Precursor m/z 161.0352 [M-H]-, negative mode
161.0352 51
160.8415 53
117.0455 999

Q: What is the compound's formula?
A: C8H6N2O2
Q: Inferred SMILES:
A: O=C(O)c1ccc2cncn2c1
Q: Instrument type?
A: Orbitrap ID-X
Q: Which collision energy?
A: 20% (normalized)
